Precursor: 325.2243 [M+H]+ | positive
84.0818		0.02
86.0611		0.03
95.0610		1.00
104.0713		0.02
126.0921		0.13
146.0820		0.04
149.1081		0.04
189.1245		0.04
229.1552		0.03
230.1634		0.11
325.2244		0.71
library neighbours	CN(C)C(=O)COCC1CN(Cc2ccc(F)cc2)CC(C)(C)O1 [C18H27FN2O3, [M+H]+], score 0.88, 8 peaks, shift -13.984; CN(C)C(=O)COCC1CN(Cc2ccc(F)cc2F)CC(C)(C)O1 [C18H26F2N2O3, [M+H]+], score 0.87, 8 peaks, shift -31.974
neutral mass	324.2161
formula	C16H28N4O3
fragments	149.1081 C9H13N2+, 126.0921 C7H12NO+, 95.0610 C5H7N2+
rdbe	5
smiles	CN(C)C(=O)COCC1CN(Cc2ccnn2C)CC(C)(C)O1
instrument	Bruker timsTOF Pro 2
collision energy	20/40/60 eV combined
ccs	177.2
